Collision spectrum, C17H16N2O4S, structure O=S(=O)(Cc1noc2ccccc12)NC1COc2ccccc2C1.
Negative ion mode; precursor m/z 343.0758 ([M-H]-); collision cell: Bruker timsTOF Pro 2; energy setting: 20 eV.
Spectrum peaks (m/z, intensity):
279.1135	100
343.0759	43
118.0296	33
134.0609	29
147.0681	22
262.0875	14
295.1080	11
131.0609	11
173.0720	9
119.0496	9
264.0904	9
251.1072	6
CCS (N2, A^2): 188.5
